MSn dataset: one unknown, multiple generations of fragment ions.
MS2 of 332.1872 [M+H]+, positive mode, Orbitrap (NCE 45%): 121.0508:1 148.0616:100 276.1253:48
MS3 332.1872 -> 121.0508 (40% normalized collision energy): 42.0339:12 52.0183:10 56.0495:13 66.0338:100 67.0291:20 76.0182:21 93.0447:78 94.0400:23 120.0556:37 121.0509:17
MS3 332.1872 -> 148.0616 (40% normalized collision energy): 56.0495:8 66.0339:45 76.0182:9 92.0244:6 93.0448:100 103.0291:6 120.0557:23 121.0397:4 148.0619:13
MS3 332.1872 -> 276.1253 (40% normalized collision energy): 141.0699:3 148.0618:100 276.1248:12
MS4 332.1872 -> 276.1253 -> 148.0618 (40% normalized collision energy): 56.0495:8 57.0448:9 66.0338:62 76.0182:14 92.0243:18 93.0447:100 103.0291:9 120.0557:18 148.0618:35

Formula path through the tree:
C20H22N5+ -(C14H16)-> C6H6N5+
C20H22N5+ -(C4H8)-> C16H14N5+ -(C10H8)-> C6H6N5+
1. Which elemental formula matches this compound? C20H21N5
2. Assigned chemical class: Benzenoids / Naphthalenes
3. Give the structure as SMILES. CC(C)(C)n1nc(Cc2cccc3ccccc23)c2c(N)ncnc21
